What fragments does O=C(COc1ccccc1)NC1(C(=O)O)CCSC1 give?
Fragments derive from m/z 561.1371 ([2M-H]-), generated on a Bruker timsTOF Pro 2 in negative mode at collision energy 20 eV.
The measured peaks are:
strong (>30%): 280.0649 [C13H14NO4S-]
medium (5-30%): 190.0867 [C11H12NO2-]
Collision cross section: 226.1
